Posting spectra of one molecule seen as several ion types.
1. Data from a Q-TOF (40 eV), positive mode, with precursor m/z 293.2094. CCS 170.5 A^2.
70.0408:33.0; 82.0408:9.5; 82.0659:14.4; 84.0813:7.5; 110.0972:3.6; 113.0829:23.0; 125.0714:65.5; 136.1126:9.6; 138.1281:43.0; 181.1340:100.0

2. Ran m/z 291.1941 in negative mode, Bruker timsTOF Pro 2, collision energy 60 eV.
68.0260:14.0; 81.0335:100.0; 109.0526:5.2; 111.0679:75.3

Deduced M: 292.2021 from 293.2094 as [M+H]+, 292.2014 from 291.1941 as [M-H]-.
FORMULA: C14H24N6O
FRAGMENTS: from the [M+H]+ precursor, 181.1340 C10H17N2O+, 138.1281 C9H16N+, 125.0714 C6H9N2O+, 113.0829 C4H9N4+, 70.0408 C2H4N3+
SMILES: C=C(C)CN1CCC(NC(=O)N(C)Cc2nnc[nH]2)CC1
NAME: 3-methyl-1-[1-(2-methylprop-2-en-1-yl)piperidin-4-yl]-3-[(4H-1,2,4-triazol-3-yl)methyl]urea
